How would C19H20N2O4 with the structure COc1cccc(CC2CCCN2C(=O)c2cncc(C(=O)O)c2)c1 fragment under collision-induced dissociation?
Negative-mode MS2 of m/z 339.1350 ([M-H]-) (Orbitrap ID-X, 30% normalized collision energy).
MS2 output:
**above 30% of base peak** 295.145 [C18H19N2O2-]
**5-30%** 121.040 [C6H5N2O-]	121.065 [C8H9O-]	41.998 [CNO-]	202.087 [C12H12NO2-]	216.103 [C13H14NO2-]	176.108 [C11H14NO-]	92.050 [C6H6N-]	214.087
**below 5%** 173.071 [C10H9N2O-]	339.137	268.134	174.055 [C10H8NO2-]	188.108 [C12H14NO-]	118.029 [C7H4NO-]
